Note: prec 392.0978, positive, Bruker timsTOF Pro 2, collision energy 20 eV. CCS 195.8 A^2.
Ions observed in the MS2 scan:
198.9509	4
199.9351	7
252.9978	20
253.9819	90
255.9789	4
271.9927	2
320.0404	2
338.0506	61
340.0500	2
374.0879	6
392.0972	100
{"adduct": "[M+H]+", "fragments": "374.0879 C18H21BrN3O+, 338.0506 C14H17BrN3O2+, 253.9819 C10H9BrNO2+, 252.9978 C10H10BrN2O+, 199.9351 C6H3BrNO2+, 198.9509 C6H4BrN2O+", "formula": "C18H22BrN3O2", "rdbe": "9", "smiles": "N#CC1CCC(CNC(=O)c2cc(Br)cnc2OCC2CC2)CC1", "name": "5-bromo-N-[(4-cyanocyclohexyl)methyl]-2-(cyclopropylmethoxy)pyridine-3-carboxamide"}
